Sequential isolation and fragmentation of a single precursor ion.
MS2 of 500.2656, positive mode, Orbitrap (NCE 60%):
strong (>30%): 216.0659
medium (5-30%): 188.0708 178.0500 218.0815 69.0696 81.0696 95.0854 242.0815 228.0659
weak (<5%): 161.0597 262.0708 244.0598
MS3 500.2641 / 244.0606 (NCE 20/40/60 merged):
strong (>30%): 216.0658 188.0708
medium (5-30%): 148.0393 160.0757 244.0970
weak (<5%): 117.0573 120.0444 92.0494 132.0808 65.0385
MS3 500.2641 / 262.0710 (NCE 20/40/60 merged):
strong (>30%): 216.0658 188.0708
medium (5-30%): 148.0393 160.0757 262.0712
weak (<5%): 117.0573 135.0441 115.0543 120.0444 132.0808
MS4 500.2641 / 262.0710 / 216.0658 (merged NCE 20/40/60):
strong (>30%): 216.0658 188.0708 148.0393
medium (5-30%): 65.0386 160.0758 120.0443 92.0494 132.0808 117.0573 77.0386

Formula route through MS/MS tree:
C28H38NO7+, minus C15H28O3 gives C13H10NO4+
C28H38NO7+, minus C15H26O2 gives C13H12NO5+, minus CH2O2 gives C12H10NO3+
- Give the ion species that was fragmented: [M+H]+
- Which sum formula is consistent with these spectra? C28H37NO7
- Connectivity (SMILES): CC(C)=CCCC(C)=CCCC(C)=CCc1c(O)cc2c(c1O)CN(C(CCC(=O)O)C(=O)O)C2=O
